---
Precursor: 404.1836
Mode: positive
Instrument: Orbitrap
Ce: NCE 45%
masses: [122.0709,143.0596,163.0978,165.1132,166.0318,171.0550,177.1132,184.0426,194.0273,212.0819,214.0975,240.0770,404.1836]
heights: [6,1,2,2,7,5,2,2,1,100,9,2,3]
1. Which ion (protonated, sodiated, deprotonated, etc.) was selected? [M+H]+
2. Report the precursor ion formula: C21H22N7O2+
3. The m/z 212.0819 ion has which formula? C12H10N3O+
4. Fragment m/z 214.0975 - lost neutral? C9H10N4O
5. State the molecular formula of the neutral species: C21H21N7O2
6. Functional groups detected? amide; aniline nitrogen; benzene ring; indole; piperazine; pyrimidine
7. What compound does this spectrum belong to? 2-[6-(5-METHYL-1,3,4-OXADIAZOL-2-YL)-1H-INDOL-1-YL]-1-[4-(PYRIMIDIN-2-YL)PIPERAZIN-1-YL]ETHAN-1-ONE
8. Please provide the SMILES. Cc1nnc(-c2ccc3ccn(CC(=O)N4CCN(c5ncccn5)CC4)c3c2)o1
